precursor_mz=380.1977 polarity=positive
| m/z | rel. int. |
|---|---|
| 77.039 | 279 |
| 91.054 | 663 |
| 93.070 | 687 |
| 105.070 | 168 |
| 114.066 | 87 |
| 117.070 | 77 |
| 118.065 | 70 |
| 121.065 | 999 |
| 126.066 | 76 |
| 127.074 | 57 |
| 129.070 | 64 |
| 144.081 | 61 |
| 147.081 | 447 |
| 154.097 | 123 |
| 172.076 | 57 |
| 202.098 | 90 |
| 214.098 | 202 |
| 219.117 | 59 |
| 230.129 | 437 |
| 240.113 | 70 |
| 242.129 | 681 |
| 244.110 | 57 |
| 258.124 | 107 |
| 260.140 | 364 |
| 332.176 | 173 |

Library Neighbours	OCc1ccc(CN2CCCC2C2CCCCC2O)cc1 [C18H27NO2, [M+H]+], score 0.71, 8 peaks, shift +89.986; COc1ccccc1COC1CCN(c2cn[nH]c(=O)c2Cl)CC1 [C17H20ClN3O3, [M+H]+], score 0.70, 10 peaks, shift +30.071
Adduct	[M+H]+
Formula	C22H25N3O3
Fragments	242.129 C14H16N3O+; 147.081 C10H11O+; 121.065 C8H9O+; 93.070 C7H9+; 91.054 C7H7+
Diagnostic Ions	91.054 = benzyl/tropylium; 77.039 = phenyl
Groups	alcohol; benzene ring
Smiles	O=c1n(Cc2ccc(CO)cc2)nc(C2OCCC2c2ccccc2)n1CC
Name	4-ethyl-1-{[4-(hydroxymethyl)phenyl]methyl}-3-[(2S,3S)-3-phenyloxolan-2-yl]-4,5-dihydro-1H-1,2,4-triazol-5-one
Instrument	Bruker timsTOF Pro 2
Collision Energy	40 eV
Ccs	188.2
